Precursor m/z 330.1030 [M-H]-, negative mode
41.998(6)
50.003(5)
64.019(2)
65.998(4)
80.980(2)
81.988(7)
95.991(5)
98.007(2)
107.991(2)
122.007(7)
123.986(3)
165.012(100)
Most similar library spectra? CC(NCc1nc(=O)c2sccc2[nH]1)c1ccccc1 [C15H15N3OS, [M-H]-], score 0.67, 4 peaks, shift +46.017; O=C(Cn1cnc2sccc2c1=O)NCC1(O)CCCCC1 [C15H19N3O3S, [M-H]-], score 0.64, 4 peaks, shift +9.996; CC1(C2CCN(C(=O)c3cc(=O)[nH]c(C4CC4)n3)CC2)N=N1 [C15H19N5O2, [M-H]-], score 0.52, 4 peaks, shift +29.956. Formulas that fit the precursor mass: C15H17N5O2S (-0.1 ppm), C13H19FN3O4P (+1.7 ppm), C9H23Cl2N7S (-3.0 ppm), C10H21NO11 (-3.6 ppm); 29 CHNOPSFCl formulas within 5 ppm. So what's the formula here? C15H17N5O2S. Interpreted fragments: 50.003 C3N-; 41.998 CNO-. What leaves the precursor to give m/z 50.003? C12H16N4O2S. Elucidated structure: CCn1nccc1C(=O)NCCn1c(C)nc2sccc2c1=O. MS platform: Orbitrap ID-X, MSn scans merged into one pseudo-MS2. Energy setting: merged NCE 15/20/40/60.
